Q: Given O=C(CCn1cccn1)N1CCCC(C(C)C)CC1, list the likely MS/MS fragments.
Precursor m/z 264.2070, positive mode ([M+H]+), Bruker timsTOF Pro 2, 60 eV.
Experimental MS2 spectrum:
69.046/36.7  69.071/10.0  81.071/13.2  82.067/11.0  83.086/31.4
84.046/15.3  84.082/29.0  97.102/10.7  98.061/10.9  98.097/12.2
100.075/12.8  123.056/12.7  126.093/11.4  140.144/19.4  142.160/100.0
196.171/38.4
